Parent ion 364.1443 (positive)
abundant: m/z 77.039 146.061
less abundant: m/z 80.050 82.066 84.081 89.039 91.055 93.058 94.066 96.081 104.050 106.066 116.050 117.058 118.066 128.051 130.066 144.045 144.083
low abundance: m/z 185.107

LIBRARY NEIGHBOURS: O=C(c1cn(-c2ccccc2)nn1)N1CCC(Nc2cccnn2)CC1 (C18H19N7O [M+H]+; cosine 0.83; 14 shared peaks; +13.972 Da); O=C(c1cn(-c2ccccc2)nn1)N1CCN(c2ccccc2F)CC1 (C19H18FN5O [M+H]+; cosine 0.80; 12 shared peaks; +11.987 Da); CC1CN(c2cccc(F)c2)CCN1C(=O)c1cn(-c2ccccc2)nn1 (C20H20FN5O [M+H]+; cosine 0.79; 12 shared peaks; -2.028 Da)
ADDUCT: [M+H]+
CANDIDATE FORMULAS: C12H24ClF2N3O5 (-0.6 ppm), C16H21N5O3S (+1.4 ppm), C18H22ClF4N (-1.8 ppm), C17H14FN9 (+3.9 ppm); 84 CHNOPSFCl formulas within 10 ppm
FORMULA: C16H21N5O3S
FRAGMENTS: 104.050 C7H6N+, 96.081 C6H10N+, 77.039 C6H5+
GROUPS: amide; sulfonamide; benzene ring; piperidine
SMILES: CS(=O)(=O)NCC1CCCN(C(=O)c2cn(-c3ccccc3)nn2)C1
INSTRUMENT: Bruker timsTOF Pro 2
COLLISION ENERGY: 60 eV
CCS: 180.5
